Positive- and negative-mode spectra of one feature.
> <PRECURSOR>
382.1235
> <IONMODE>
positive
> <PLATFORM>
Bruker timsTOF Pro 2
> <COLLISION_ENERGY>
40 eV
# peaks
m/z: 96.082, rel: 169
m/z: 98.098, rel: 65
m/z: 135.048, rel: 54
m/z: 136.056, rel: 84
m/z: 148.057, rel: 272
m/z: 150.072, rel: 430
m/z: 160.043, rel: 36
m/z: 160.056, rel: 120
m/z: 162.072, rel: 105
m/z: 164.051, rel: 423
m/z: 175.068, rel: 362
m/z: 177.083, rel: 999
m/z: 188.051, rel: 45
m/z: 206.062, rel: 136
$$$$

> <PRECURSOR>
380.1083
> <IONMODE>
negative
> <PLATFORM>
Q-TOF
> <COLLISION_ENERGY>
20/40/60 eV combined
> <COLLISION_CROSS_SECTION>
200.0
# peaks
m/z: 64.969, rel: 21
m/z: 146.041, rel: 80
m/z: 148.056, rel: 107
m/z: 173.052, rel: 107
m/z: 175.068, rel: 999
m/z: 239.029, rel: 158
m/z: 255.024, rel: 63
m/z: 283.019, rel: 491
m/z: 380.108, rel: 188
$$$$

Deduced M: 381.1162 from 382.1235 as [M+H]+; 381.1156 from 380.1083 as [M-H]-.
Question: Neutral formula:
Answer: C17H20FN3O4S
Question: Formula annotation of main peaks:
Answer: from the [M+H]+ precursor, 177.083 C10H10FN2+; 175.068 C10H8FN2+; 150.072 C9H9FN+; 148.057 C9H7FN+; 96.082 C6H10N+
Question: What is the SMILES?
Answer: O=C(O)C(Cc1c[nH]c2cc(F)ccc12)NS(=O)(=O)N1CC2CCC1C2
Question: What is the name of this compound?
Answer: 2-({2-azabicyclo[2.2.1]heptane-2-sulfonyl}amino)-3-(6-fluoro-1H-indol-3-yl)propanoic acid
